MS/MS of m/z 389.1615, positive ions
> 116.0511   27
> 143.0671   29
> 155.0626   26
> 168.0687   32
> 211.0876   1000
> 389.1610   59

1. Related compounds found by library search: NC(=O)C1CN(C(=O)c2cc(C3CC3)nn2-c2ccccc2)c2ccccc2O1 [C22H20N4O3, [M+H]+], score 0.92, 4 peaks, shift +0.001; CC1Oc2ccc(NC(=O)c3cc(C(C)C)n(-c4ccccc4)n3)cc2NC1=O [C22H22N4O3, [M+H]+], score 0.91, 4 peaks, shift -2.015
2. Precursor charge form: [M+H]+
3. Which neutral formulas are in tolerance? C22H20N4O3 (+1.8 ppm), C18H26ClFN2O4 (-5.9 ppm), C12H21ClF4N8 (+7.3 ppm), C27H20N2O (-8.6 ppm), C21H25ClF4 (-10.0 ppm); 117 CHNOPSFCl formulas within 10 ppm
4. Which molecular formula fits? C22H20N4O3
5. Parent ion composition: C22H21N4O3+
6. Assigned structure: CC1Oc2ccc(NC(=O)c3cc(C4CC4)nn3-c3ccccc3)cc2NC1=O
7. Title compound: 3-cyclopropyl-N-(2-methyl-3-oxo-3,4-dihydro-2H-1,4-benzoxazin-6-yl)-1-phenyl-1H-pyrazole-5-carboxamide
8. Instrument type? Bruker timsTOF Pro 2
9. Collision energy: stepped 20/40/60 eV
10. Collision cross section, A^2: 205.9
